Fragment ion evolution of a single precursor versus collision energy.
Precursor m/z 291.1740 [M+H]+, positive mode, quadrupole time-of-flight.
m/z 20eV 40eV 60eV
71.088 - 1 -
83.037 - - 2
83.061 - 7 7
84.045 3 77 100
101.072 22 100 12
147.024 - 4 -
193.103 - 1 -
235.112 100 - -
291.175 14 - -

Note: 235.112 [C9H19N2O3S+] is the top peak at low CE, replaced by 84.045 [C4H6NO+] once the energy is high.
- Elemental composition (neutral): C13H26N2O3S
- Connectivity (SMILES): CC(C)(C)CS(=O)(=O)NC1CC(=O)N(C(C)(C)C)C1
